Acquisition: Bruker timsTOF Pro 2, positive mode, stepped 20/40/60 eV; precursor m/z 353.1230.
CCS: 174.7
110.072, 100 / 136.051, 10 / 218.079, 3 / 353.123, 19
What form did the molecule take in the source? [M+H]+
Which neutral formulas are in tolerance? C20H23Cl2F (-1.0 ppm), C8H22F2N6O3S2 (-1.6 ppm), C16H15F3N4O2 (+2.9 ppm); 96 CHNOPSFCl formulas within 10 ppm
What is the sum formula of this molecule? C16H15F3N4O2
Assigned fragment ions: 136.051 C6H6N3O+; 110.072 C5H8N3+
What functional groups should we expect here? urea; benzene ring; trifluoromethyl
Structural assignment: Cc1nnccc1NC(=O)NC1(c2cccc(OC(F)(F)F)c2)CC1
What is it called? 1-(3-methylpyridazin-4-yl)-3-{1-[3-(trifluoromethoxy)phenyl]cyclopropyl}urea
